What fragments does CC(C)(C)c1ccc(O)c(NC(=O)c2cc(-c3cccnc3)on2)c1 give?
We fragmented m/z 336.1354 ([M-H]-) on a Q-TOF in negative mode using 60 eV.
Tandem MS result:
over 30%: m/z 145.0408; 103.0302
5 to 30%: m/z 78.0347; 66.0070; 65.9990
up to 5%: m/z 190.0876; 175.0641; 174.0556; 127.0289; 74.0051
Ion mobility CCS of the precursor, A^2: 195.3
